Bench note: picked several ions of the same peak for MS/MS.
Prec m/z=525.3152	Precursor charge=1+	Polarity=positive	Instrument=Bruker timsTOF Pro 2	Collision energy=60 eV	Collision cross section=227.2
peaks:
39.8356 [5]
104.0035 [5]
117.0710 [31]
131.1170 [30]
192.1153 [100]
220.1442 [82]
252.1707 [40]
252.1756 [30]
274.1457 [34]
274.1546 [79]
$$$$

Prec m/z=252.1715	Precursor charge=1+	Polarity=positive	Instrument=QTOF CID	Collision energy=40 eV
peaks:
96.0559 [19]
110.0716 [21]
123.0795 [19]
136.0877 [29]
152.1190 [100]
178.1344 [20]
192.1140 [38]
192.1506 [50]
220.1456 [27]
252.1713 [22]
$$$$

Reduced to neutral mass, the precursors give 251.1630 from 525.3152 as [2M+Na]+, 251.1642 from 252.1715 as [M+H]+.
FORMULA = C13H21N3O2
FRAGMENTS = from the [2M+Na]+ precursor, 220.1442 C12H18N3O+
SMILES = COC1(c2nnc3n2CC(C)(C)CC3)CCOC1
